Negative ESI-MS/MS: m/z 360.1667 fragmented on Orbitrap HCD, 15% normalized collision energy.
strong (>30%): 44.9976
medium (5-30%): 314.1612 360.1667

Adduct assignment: [M+HCOO]-
exact_mass_neutral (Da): 315.1695
What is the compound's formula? C16H21N5O2
Note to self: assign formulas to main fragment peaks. 314.1612 C16H20N5O2-
Parent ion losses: CH2O2 (formic acid from the adduct) to 314.1612
Structure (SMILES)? Cn1nccc1-c1ccc(CNC(=O)NC2CCOCC2)cn1
